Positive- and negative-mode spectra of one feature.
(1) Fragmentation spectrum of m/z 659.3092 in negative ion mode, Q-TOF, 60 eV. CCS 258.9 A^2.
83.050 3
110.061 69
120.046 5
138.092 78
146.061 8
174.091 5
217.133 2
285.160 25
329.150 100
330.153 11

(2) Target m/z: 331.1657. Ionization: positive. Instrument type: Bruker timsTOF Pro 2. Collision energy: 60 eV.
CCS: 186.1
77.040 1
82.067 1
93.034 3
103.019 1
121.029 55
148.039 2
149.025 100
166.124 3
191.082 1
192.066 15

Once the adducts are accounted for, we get 330.1582 from 659.3092 as [2M-H]-; 330.1584 from 331.1657 as [M+H]+.
Q: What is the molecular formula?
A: C18H22N2O4
Q: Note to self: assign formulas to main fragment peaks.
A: from the [M+H]+ precursor, 192.066 C10H10NO3+; 149.025 C8H5O3+; 121.029 C7H5O2+; 93.034 C6H5O+
Q: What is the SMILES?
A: CC1(C)CN(C(=O)C2CC2)CCN1C(=O)c1cccc(C(=O)O)c1
